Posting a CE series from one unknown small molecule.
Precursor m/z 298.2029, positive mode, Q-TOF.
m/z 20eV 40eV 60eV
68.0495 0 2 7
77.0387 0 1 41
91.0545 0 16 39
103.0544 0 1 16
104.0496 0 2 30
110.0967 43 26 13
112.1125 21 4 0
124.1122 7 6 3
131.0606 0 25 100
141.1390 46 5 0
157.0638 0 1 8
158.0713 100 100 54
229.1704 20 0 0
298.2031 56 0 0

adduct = [M+H]+
fragments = 229.1704 C15H21N2+, 158.0713 C9H8N3+, 141.1390 C8H17N2+, 112.1125 C7H14N+, 110.0967 C7H12N+, 104.0496 C7H6N+, 103.0544 C8H7+, 91.0545 C7H7+
formula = C17H23N5
smiles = c1ccc(C(NCC2CCN(C3CC3)C2)c2nnc[nH]2)cc1
